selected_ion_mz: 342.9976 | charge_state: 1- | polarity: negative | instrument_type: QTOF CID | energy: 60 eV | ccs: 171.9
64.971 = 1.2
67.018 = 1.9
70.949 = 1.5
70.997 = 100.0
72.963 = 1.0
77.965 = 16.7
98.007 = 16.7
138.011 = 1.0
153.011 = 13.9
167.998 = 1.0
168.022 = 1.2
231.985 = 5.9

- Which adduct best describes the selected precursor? [M-H]-
- Exact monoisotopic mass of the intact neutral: 344.0056
- Formula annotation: C13H13ClN2O3S2
- Resolved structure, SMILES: c12cc(Cl)cc(S(=O)(=O)NCc3scnc3C)c1OCC2
